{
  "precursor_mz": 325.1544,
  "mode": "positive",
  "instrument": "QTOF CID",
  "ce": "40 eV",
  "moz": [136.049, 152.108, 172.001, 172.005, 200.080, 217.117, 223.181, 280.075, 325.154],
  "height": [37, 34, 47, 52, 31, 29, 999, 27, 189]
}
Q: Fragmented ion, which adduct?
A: [M+Na]+
Q: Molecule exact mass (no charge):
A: 302.1664
Q: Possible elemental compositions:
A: C14H26N2O3S (-4.1 ppm), C17H22N2O3 (+7.1 ppm), C12H23ClN6O (+9.9 ppm); 21 CHNOPSFCl formulas within 10 ppm
Q: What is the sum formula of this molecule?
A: C14H26N2O3S
Q: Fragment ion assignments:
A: 223.181 C13H23N2O+; 172.005 C4H7NNaO3S+; 152.108 C9H14NO+
Q: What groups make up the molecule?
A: sulfone, urea, piperidine
Q: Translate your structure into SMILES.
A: C(=O)(NCCS(C)(=O)=O)N1CCC2(CCCCC2)CC1
